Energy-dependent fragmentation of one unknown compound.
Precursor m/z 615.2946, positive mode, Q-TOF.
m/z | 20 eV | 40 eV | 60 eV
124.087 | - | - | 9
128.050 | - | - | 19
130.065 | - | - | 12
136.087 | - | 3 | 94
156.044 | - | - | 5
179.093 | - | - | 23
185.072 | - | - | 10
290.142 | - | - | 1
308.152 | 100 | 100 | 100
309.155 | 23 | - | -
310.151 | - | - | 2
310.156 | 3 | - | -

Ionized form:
[2M+H]+
Formula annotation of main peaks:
308.152 C17H18N5O+, 179.093 C8H11N4O+, 136.087 C7H10N3+, 130.065 C9H8N+, 128.050 C9H6N+
Give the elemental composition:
C17H17N5O
Report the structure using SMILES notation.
O=C(NCc1nnc2n1CCCC2)c1nccc2ccccc12
Q: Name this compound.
N-({5H,6H,7H,8H-[1,2,4]triazolo[4,3-a]pyridin-3-yl}methyl)isoquinoline-1-carboxamide
